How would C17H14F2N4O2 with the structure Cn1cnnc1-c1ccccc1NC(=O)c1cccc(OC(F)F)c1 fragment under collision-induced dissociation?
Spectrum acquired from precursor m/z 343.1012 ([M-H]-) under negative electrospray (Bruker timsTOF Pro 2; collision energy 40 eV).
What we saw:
strong (>30%): 123.0249 [C7H4FO-] 143.0265 145.0400 156.0567 [C9H6N3-] 169.0520 [C9H5N4-] 199.0621 [C10H7N4O-] 343.1007 [C17H13F2N4O2-]
medium (5-30%): 95.0293 [C6H4F-] 117.0451 144.0454 171.0673 [C9H7N4-] 172.0518 [C9H6N3O-] 197.0468 219.0556 237.0668 270.0746 275.0928 [C16H11N4O-] 276.1027 323.0946 [C17H12FN4O2-] 325.0886 [C17H11F2N4O-]
